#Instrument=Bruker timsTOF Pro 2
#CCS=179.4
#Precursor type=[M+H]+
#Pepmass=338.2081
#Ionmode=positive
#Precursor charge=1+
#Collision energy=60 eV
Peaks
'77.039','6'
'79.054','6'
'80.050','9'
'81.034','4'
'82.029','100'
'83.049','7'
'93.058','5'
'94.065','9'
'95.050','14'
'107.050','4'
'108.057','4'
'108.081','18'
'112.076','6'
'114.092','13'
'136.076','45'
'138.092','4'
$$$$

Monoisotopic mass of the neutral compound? 337.2002
Which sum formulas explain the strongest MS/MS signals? 136.076 C8H10NO+; 114.092 C6H12NO+; 108.081 C7H10N+; 95.050 C6H7O+; 94.065 C6H8N+; 83.049 C5H7O+; 82.029 C4H4NO+; 80.050 C5H6N+
What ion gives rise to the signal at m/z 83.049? C5H7O+
From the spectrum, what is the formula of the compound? C17H27N3O4
Give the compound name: N-methyl-4-(3-methyl-1,2-oxazol-5-yl)-N-[(4-methylmorpholin-2-yl)methyl]oxane-4-carboxamide
Q: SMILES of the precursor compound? Cc1cc(C2(C(=O)N(C)CC3CN(C)CCO3)CCOCC2)on1
